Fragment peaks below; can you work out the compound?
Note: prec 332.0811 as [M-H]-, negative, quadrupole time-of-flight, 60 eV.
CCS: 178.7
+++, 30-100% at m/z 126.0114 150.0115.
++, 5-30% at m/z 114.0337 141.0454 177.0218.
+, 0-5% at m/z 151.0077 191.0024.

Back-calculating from [M-H]-, 332.0811 + 1.0073 yields a neutral mass of 333.0884 Da.
Searched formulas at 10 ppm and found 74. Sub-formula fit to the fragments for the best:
C11H13F2N5O5 -0.3 ppm, 100%
C16H16ClN3O3 +1.1 ppm, 100%
C15H16N3O4P +1.6 ppm, 100%
C14H12FN5O4 +3.1 ppm, 100%
C14H15N5O3S -3.6 ppm, 100%
Fragment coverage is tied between C16H16ClN3O3 and C11H13F2N5O5; the assignment is C16H16ClN3O3 (+1.1 ppm, RDBE 10).
Peak-by-peak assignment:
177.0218 C9H6ClN2-, loss of C7H9NO3
141.0454 C9H5N2-, loss of C7H10ClNO3
Fragment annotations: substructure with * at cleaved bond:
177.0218 *c1cnn(-c2cccc(Cl)c2)c1
141.0454 *c1cccc(-n2cc(*)cn2)c1
The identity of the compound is O=C(O)C1CCCN(C(=O)c2cnn(-c3cccc(Cl)c3)c2)C1, formula C16H16ClN3O3.
Why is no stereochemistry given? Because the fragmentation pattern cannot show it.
